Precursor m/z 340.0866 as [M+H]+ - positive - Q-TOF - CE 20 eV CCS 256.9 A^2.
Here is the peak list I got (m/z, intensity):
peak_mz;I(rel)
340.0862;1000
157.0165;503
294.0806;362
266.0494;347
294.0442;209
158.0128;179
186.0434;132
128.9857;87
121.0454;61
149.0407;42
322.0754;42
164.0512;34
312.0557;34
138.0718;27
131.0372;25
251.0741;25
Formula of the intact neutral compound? C15H15ClFN3O3. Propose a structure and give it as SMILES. C(=O)(O)C(CNC(=O)c1c(Cl)cnn1CC)c1ccc(F)cc1.
